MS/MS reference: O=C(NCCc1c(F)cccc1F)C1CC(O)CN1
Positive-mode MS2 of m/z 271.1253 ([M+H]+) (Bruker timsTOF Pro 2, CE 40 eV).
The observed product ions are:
158.078 3 C8H10F2N+
141.052 45 C8H7F2+
121.045 9
101.039 5 C8H5+
86.060 100 C4H8NO+
68.050 14 C4H6N+
